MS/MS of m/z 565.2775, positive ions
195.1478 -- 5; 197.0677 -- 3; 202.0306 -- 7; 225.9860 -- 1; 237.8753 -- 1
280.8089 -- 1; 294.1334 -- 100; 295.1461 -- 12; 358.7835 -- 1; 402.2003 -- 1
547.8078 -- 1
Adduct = [2M+Na]+
Formula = C14H17N5O
Fragments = 294.1334 C14H17N5NaO+
Smiles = CCC1C(=O)N(C)CCN1c1ccc2nccnc2n1
Instrument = Bruker timsTOF Pro 2
Collision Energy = 60 eV
Ccs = 225.2
